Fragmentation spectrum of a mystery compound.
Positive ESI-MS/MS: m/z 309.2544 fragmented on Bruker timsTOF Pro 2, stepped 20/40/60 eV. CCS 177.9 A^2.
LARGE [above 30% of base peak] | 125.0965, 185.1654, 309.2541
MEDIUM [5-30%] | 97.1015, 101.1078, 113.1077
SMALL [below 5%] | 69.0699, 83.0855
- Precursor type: [M+H]+
- Molecular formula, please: C18H32N2O2
- Candidate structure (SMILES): C1COCCC1N1CCCN(C(=O)C2C(C)(C)C2(C)C)CC1
